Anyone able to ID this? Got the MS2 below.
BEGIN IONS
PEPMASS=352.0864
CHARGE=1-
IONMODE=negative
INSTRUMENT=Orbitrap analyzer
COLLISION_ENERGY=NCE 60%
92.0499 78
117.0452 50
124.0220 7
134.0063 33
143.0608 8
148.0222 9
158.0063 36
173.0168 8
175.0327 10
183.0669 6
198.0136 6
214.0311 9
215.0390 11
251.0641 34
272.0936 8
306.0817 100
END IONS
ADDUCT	[M+HCOO]-
NEUTRAL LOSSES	CH2O2 (formic acid from the adduct) to 306.0817
FORMULA	C16H13N5S
SMILES	Nc1[nH]nc(Nc2ccccc2)c1-c1nc2ccccc2s1
